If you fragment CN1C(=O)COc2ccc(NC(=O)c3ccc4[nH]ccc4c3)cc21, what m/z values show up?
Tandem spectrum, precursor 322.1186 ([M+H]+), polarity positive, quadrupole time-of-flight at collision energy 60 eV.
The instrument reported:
116.050 / 100 <C8H6N+>, 144.045 / 20 <C9H6NO+>,
89.039 / 16 <C7H5+>, 118.066 / 4 <C8H8N+>,
91.055 / 4 <C7H7+>
CCS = 181.4
